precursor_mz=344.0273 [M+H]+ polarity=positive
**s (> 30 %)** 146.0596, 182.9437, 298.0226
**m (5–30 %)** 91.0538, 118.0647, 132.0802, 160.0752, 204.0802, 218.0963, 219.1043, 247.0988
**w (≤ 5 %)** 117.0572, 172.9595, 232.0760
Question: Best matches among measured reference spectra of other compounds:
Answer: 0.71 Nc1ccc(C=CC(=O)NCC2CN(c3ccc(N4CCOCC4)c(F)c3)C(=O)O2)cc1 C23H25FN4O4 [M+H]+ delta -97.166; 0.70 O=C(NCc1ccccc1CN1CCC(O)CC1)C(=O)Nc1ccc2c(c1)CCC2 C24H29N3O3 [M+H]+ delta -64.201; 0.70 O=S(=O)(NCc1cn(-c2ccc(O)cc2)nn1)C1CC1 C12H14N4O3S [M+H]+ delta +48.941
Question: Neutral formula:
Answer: C17H14BrNO2
Question: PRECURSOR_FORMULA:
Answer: C17H15BrNO2+
Question: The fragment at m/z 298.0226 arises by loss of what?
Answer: CH2O2
Question: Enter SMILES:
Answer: c1(Br)ccc(C(=O)CC2C(=O)N(C)c3ccccc32)cc1
Question: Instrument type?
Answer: Orbitrap ID-X
Question: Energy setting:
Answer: NCE 60
